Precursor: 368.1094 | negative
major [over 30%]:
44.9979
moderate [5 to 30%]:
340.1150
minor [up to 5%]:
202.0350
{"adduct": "[M+HCOO]-", "neutral_mass": "323.1106", "formula": "C13H12F3N7", "smiles": "FC(F)(F)c1nnc2ccc(N3CC(Cn4ccnc4)C3)nn12", "instrument": "Orbitrap ID-X", "collision_energy": "20% (normalized)"}
